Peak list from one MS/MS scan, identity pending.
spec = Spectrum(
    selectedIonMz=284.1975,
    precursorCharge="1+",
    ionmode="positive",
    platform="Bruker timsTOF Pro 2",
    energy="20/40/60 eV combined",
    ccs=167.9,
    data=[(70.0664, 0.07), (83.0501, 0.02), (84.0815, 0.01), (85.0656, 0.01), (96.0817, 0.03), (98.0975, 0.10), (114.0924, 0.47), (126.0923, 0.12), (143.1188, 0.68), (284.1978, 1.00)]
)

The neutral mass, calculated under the [M+H]+ assumption, is 284.1975 - 1.0073 = 283.1902 Da.
With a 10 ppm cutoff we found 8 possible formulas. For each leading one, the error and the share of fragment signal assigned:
C14H25N3O3 +2.2 ppm, 100%
C12H27F2N3S +3.0 ppm, 12%
C8H26N7O2P +5.9 ppm, 89%
C12H22FN7 -6.5 ppm, 14%
C14H25F4N -7.4 ppm, 12%
Preferred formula C14H25N3O3 -- +2.2 ppm, RDBE 4, strongest fragment support.
Fragment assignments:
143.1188 C7H15N2O+, loss of C7H11NO2
126.0923 C7H12NO+, loss of C7H14N2O2
114.0924 C6H12NO+, loss of C8H14N2O2
98.0975 C6H12N+, loss of C8H14N2O3
70.0664 C4H8N+, loss of C10H18N2O3
Final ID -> CC1CCC(C(N)=O)CN1C(=O)CNCC1CCCO1 | C14H25N3O3
